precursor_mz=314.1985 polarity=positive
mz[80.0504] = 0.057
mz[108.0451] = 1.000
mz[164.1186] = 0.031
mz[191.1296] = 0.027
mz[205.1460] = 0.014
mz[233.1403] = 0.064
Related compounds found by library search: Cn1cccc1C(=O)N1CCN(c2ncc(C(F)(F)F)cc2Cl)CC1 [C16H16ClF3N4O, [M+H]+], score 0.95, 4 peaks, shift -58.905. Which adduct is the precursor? [M+H]+. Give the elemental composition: C17H23N5O. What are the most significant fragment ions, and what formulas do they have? 233.1403 C12H17N4O+; 164.1186 C9H14N3+; 108.0451 C6H6NO+; 80.0504 C5H6N+. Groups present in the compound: amide; piperazine; pyrazole. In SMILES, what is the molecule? Cn1cccc1C(=O)N1CCN(c2cc(C3(C)CC3)n[nH]2)CC1. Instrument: Bruker timsTOF Pro 2. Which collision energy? 40 eV. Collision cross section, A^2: 173.9.
